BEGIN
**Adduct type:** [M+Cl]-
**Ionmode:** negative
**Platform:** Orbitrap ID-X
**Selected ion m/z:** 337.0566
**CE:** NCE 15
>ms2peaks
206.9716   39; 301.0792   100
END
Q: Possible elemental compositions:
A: C11H18N4O2S2 (+0.3 ppm), C9H19ClN2O7 (-2.9 ppm), C21H15Cl (+3.2 ppm), C14H17F2O3P (-3.8 ppm); 27 CHNOPSFCl formulas within 5 ppm
Q: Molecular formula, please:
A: C11H18N4O2S2
Q: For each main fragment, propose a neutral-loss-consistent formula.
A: 301.0792 C11H17N4O2S2-
Q: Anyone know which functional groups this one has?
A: sulfonamide; piperidine
Q: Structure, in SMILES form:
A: NS(=O)(=O)CC1CCCN(c2nc(C3CC3)ns2)C1
